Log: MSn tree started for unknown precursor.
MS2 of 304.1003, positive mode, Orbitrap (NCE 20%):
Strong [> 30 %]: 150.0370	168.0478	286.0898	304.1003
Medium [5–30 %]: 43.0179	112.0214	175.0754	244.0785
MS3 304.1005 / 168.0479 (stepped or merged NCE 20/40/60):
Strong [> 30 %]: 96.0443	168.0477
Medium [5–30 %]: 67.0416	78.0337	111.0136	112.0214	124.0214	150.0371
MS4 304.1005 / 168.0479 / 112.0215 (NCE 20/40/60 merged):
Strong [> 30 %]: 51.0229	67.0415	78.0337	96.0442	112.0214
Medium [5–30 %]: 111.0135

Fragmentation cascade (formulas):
C16H18NO3S+, minus C8H8O2 gives C8H10NOS+, minus C3H4O gives C5H6NS+
Give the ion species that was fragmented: [M+H]+. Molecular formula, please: C16H17NO3S. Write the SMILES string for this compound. CC(=O)c1ccc(OCC(O)CSc2ccccn2)cc1.
